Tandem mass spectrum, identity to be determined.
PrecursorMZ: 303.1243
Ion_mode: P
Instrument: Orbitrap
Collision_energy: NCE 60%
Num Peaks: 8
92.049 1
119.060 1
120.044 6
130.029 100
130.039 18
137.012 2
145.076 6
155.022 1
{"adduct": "[M+H]+", "formula": "C18H14N4O", "rdbe": "14", "smiles": "N#Cc1cccc(C(=O)N2CC(n3cnc4ccccc43)C2)c1"}
